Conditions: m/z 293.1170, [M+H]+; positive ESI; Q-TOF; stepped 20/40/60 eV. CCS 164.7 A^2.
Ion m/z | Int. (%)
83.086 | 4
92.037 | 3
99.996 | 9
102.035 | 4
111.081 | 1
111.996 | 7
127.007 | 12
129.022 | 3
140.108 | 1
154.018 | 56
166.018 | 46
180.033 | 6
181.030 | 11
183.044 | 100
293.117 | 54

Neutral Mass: 292.1091
Formula: C14H17ClN4O
Fragments: 183.044 C7H8ClN4+; 181.030 C7H6ClN4+; 166.018 C7H5ClN3+; 154.018 C6H5ClN3+; 83.086 C6H11+
Smiles: c1cc(Cl)c2nnc(CNC(=O)C(C)CC(=C)C)n2c1
